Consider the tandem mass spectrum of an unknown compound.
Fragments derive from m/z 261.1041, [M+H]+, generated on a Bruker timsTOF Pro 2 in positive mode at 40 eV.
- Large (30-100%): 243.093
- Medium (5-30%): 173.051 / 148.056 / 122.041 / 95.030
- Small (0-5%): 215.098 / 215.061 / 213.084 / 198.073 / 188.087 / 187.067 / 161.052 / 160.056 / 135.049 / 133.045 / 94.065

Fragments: 243.093 C14H12FN2O+, 173.051 C10H6FN2+, 95.030 C6H4F+
Neutral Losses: H2O (water) to 243.093; C4H8O2 (C4H8O2) to 173.051
Formula: C14H13FN2O2
Smiles: O=C(O)c1nn(-c2ccccc2F)c2c1CCCC2
